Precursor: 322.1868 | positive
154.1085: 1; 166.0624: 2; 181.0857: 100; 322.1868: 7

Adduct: [M+H]+
Candidate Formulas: C15H31NO2S2 (-0.3 ppm), C10H24ClN9O (+0.9 ppm), C9H24N9O2P (+1.5 ppm), C15H23N5O3 (-1.8 ppm), C15H26ClF2N3 (+3.7 ppm); 8 CHNOPSFCl formulas within 5 ppm
Formula: C15H23N5O3
Smiles: CCCCn1nnnc1NCc1ccc(OC)c(OC)c1OC
Name: 1-butyl-N-(2,3,4-trimethoxybenzyl)-1H-tetrazol-5-amine
Instrument: Orbitrap ID-X
Collision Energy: NCE 15%
